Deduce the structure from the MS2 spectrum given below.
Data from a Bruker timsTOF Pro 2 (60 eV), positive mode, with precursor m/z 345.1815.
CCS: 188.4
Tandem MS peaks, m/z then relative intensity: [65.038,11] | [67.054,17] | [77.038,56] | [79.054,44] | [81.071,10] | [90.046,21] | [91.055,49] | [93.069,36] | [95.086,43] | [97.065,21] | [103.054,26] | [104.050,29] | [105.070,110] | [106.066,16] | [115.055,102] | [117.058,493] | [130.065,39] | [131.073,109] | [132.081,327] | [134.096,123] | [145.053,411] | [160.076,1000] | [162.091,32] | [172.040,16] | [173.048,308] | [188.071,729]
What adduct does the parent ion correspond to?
[M+H]+
Monoisotopic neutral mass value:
344.1736
Which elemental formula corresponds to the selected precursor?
C19H25N2O4+
Peak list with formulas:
188.071 C11H10NO2+; 160.076 C10H10NO+; 145.053 C9H7NO+; 132.081 C9H10N+; 117.058 C8H7N+
Peak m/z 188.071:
C11H10NO2+
Going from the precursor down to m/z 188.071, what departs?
C8H15NO2
Can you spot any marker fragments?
77.038 = phenyl
Proposed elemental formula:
C19H24N2O4
How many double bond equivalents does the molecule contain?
9
What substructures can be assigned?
amide, lactam, benzene ring
Resolved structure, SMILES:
CC1(C)C(=O)Nc2ccc(C(=O)NC3CCOC34CCOCC4)cc21
